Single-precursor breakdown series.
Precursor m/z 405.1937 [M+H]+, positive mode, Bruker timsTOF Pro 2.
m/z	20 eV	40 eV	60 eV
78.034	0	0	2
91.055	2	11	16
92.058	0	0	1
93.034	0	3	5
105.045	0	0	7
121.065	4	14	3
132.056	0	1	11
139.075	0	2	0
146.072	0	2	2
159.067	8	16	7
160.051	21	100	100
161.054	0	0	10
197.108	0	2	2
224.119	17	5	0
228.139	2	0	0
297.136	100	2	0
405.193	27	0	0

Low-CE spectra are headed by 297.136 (C16H17N4O2+); high-CE spectra are headed by 160.051 (C8H6N3O+).
Q: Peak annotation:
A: 297.136 C16H17N4O2+, 160.051 C8H6N3O+, 159.067 C8H7N4+, 132.056 C7H6N3+, 121.065 C8H9O+, 91.055 C7H7+
Q: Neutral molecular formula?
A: C23H24N4O3
Q: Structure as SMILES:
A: O(Cc1ccccc1)C(=O)C1C2CCC(C2)C1NC(=O)c1cnn2ccc(C)nc12
